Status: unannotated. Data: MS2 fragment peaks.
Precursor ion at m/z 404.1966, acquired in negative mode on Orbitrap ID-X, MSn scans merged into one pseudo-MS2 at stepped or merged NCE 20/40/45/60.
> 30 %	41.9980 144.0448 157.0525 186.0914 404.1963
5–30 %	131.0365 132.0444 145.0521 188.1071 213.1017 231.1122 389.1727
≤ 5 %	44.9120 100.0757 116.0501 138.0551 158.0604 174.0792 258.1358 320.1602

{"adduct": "[M-H]-", "neutral_mass": "405.2052", "precursor_ion": "C24H26N3O3-", "fragments": "231.1122 C13H15N2O2-; 213.1017 C13H13N2O-; 188.1071 C12H14NO-; 186.0914 C12H12NO-; 157.0525 C10H7NO-; 144.0448 C9H6NO-; 131.0365 C8H5NO-; 41.9980 CNO-", "formula": "C24H27N3O3", "class": "Organic acids and derivatives > Carboxylic acids and derivatives", "name": "EiM08-27874", "smiles": "COc1ccc2[nH]cc(CCNC(=O)C(C(C)C)N3Cc4ccccc4C3=O)c2c1"}
